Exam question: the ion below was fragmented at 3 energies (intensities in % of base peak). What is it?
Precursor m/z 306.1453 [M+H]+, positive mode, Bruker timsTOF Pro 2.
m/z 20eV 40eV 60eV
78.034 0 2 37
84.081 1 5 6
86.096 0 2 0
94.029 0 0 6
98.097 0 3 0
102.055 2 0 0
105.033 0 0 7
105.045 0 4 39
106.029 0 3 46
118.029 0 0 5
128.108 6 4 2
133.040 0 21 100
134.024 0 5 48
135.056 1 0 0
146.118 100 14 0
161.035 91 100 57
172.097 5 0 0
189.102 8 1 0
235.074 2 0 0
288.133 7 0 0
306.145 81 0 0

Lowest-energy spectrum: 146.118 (C7H16NO2+) on top. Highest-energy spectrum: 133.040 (C7H5N2O+) on top.
formula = C15H19N3O4
smiles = CC1(C)CN(C(=O)c2cc(-c3ccoc3)n[nH]2)CC(CO)O1
